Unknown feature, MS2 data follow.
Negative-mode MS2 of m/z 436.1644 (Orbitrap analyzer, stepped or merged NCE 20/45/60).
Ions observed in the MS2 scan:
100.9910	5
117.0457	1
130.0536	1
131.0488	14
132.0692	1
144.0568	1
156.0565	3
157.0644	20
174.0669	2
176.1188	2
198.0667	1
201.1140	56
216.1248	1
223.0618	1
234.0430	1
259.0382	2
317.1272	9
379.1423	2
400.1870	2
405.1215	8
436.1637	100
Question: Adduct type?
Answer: [M-H]-
Question: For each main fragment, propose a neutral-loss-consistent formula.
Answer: 405.1215 C21H18ClN6O-, 201.1140 C11H13N4-
Question: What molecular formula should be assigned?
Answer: C22H24ClN7O
Question: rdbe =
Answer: 14
Question: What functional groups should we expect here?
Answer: amide, secondary amine, aniline nitrogen, benzene ring, piperazine, pyrimidine, aryl chloride
Question: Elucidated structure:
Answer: CNC(=O)c1ccccc1Nc1nc(Nc2ccc(N3CCNCC3)cc2)ncc1Cl
